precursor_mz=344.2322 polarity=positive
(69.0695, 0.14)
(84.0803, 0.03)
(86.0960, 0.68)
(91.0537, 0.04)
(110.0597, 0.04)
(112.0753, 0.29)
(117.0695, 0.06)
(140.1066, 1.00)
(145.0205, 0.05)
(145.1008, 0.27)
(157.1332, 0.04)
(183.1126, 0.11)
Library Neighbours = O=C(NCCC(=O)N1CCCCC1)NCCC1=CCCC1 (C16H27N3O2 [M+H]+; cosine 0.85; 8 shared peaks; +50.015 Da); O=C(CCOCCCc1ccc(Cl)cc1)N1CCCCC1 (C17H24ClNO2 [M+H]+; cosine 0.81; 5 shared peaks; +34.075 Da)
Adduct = [M+H]+
Formula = C20H29N3O2
Smiles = O=C(NCCC(=O)N1CCCCC1)NCC1CCCc2ccccc21
Name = 1-[3-oxo-3-(piperidin-1-yl)propyl]-3-[(1,2,3,4-tetrahydronaphthalen-1-yl)methyl]urea
Instrument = Orbitrap ID-X
Collision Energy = NCE 60%
